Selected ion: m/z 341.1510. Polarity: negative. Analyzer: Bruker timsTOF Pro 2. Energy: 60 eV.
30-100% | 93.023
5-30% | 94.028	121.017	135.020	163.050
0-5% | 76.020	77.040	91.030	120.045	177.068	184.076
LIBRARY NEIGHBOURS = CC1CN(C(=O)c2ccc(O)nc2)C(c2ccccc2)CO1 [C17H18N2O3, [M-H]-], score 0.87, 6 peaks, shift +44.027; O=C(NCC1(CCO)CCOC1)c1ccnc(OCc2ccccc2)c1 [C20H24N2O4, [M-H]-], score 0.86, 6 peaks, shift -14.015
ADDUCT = [M-H]-
CANDIDATE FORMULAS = C19H22N2O4 (+0.9 ppm), C18H27ClO4 (-4.4 ppm), C20H23FN2S (+4.9 ppm), C12H19FN8O3 (+5.4 ppm), C16H32Cl2OS (+9.3 ppm); 57 CHNOPSFCl formulas within 10 ppm
FORMULA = C19H22N2O4
FRAGMENTS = 163.050 C8H7N2O2-, 121.017 C6H3NO2-, 93.023 C5H3NO-
SMILES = CC(C)N(CCC(=O)O)C(=O)c1ccc(OCc2ccccc2)nc1
